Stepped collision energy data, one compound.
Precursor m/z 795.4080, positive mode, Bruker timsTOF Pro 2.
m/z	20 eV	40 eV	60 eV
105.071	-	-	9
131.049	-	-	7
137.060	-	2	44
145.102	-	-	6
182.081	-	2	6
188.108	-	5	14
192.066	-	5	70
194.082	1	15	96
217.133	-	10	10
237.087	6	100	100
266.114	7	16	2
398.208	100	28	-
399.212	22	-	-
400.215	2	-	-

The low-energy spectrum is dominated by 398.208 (C22H28N3O4+), the high-energy spectrum by 237.087 (C11H13N2O4+).
1. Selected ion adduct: [2M+H]+
2. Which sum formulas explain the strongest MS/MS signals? 398.208 C22H28N3O4+, 266.114 C12H16N3O4+, 237.087 C11H13N2O4+, 217.133 C13H17N2O+, 194.082 C10H12NO3+, 192.066 C10H10NO3+, 188.108 C12H14NO+, 137.060 C8H9O2+
3. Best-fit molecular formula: C22H27N3O4
4. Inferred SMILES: COc1cc(CNC(=O)N2CC(C)(C)C2c2ccccc2)ccc1OCC(N)=O
